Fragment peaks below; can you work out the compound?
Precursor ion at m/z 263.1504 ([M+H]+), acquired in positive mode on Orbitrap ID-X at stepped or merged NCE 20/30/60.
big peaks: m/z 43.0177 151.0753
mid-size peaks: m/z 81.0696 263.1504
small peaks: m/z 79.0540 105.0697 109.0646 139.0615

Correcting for [M+H]+, the parent compound comes out at 263.1504 - 1.0073 = 262.1431 Da.
4 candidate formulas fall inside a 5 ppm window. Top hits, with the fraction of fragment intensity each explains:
C13H18N4O2 +0.6 ppm, 100%
C13H26OS2 +2.4 ppm, 29%
C10H19FN4O3 -3.8 ppm, 31%
Fragment-based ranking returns C13H18N4O2; error = +0.6 ppm, RDBE = 7.
Which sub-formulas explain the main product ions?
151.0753 C9H11O2+, loss of C4H8N4
139.0615 C5H7N4O+, loss of C8H12O
81.0696 C6H9+, loss of C7H10N4O2
79.0540 C6H7+, loss of C7H12N4O2
43.0177 C2H3O+, loss of C11H16N4O
Proposed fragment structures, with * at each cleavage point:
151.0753 *C(=O)c1cc(C(C)C)oc1C
139.0615 *C(=O)N(C)Cc1ncn[nH]1
Formula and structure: C13H18N4O2; c1n[nH]c(CN(C)C(=O)c2cc(C(C)C)oc2C)n1
